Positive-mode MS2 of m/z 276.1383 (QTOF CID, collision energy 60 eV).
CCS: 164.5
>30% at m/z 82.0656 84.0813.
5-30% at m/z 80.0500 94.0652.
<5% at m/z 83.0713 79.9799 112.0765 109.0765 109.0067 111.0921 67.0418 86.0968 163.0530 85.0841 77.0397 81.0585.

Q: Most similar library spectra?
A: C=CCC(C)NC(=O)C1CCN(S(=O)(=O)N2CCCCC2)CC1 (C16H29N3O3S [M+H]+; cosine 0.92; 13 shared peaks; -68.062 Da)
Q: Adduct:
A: [M+H]+
Q: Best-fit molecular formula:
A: C11H21N3O3S
Q: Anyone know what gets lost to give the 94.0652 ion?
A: C5H14N2O3S
Q: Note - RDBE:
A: 3
Q: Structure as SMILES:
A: NS(=O)(=O)N1CCC(C(=O)NC2CCCC2)CC1
